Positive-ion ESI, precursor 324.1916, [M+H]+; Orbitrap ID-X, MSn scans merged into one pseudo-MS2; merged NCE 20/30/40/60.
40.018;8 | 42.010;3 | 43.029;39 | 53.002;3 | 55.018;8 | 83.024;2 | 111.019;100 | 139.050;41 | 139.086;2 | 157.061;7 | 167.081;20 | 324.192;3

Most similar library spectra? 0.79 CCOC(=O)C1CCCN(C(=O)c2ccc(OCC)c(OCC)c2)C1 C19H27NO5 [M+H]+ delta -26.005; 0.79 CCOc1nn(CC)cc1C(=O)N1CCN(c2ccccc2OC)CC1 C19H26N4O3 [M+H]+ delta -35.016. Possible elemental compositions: C14H27F2N3OS (+0.1 ppm), C16H25N3O4 (-0.6 ppm), C17H21N7 (-4.7 ppm); 12 CHNOPSFCl formulas within 5 ppm. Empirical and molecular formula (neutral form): C16H25N3O4. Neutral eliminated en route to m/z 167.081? C8H15NO2. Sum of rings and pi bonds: 6. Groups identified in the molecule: ester; amide; piperidine; pyrazole. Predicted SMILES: CCOC(=O)C1CCN(C(=O)c2cn(CC)nc2OCC)CC1.
